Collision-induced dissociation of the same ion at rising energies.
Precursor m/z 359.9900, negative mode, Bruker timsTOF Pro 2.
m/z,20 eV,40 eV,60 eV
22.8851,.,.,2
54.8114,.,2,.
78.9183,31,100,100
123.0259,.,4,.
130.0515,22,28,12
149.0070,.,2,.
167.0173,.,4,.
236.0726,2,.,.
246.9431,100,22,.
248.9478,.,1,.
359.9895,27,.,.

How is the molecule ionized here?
[M-H]-
What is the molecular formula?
C13H16BrNO4S
Elucidated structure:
O=C(O)C1COCCN1C(=O)CCCc1ccc(Br)s1
Structure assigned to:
4-[4-(5-bromothiophen-2-yl)butanoyl]morpholine-3-carboxylic acid
